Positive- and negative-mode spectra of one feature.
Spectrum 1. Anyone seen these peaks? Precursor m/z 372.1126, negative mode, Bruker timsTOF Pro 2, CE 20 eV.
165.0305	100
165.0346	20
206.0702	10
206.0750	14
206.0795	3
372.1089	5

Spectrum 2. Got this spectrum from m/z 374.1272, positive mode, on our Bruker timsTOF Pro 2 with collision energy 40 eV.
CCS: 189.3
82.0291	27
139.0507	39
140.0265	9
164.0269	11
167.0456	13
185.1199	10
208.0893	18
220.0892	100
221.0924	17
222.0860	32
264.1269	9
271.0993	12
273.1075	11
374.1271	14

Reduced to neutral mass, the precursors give 373.1199 from 372.1126 as [M-H]-; 373.1199 from 374.1272 as [M+H]+.
Proposed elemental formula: C19H20ClN3O3. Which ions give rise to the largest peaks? from the [M+H]+ precursor, 220.0892 C13H15ClN+; 208.0893 C12H15ClN+; 167.0456 C7H7N2O3+; 164.0269 C9H7ClN+; 139.0507 C6H7N2O2+. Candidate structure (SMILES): c1(=O)ccn(CC(=O)N2CC3(CCCC3)c3cccc(Cl)c32)c(=O)n1C.
